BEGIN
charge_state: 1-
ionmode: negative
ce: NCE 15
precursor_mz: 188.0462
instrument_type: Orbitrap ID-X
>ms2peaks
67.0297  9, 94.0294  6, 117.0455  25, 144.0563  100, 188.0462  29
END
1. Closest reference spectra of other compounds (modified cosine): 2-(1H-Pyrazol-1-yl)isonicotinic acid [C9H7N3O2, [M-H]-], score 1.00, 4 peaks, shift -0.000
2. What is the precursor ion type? [M-H]-
3. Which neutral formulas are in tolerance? C6H11ClF3N (+1.4 ppm), C9H7N3O2 (-1.9 ppm)
4. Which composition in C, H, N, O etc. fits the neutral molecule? C9H7N3O2
5. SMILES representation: O=C(O)c1ccc(-n2cccn2)nc1
